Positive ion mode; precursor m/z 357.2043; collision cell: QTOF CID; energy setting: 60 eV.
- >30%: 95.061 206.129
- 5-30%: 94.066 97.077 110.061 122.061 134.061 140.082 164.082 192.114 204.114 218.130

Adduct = [M+H]+
Neutral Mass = 356.1961
Candidate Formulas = C20H27F3O2 (+2.0 ppm), C18H24N6O2 (+2.7 ppm), C13H22F2N10 (-7.5 ppm), C16H34Cl2N2O2 (-7.6 ppm), C20H33ClOS (+8.3 ppm); 47 CHNOPSFCl formulas within 10 ppm
Formula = C18H24N6O2
Smiles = Cc1ccnn1CC(=O)N1CCC(c2cc(O)nc(N3CCCC3)n2)C1
